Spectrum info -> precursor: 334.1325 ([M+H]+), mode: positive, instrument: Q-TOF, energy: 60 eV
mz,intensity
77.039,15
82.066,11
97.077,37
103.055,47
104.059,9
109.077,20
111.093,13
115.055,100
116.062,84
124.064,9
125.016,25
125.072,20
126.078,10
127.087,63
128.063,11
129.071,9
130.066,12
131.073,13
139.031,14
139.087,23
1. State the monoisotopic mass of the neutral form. 333.1244
2. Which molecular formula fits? C17H20ClN3O2
3. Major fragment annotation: 127.087 C6H11N2O+; 116.062 C9H8+; 115.055 C9H7+
4. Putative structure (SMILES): Cc1nn(C)c(C)c1OCC(=O)NC1CC1c1cccc(Cl)c1
